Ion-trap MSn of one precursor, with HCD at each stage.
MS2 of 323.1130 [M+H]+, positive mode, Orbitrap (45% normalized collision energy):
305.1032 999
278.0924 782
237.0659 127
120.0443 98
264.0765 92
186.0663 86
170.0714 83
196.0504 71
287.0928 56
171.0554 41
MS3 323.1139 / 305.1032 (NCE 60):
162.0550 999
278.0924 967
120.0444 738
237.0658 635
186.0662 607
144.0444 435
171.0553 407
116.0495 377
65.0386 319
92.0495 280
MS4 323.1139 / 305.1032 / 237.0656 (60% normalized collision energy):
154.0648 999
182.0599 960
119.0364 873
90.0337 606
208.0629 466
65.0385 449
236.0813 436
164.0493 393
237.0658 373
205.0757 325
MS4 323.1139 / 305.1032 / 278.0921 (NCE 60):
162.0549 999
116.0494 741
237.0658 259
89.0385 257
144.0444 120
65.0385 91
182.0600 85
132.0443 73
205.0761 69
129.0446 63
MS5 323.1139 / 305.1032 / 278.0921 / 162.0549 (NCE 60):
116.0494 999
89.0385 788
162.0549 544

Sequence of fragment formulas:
C17H15N4O3+, minus H2O gives C17H13N4O2+, minus CHN gives C16H12N3O2+
- Deduce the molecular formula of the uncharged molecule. C17H14N4O3
- SMILES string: O=C(O)c1ccccc1Nc1ccnc(Nc2cccc(O)c2)n1
- Identified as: 4-anilinopyrimidine 8c
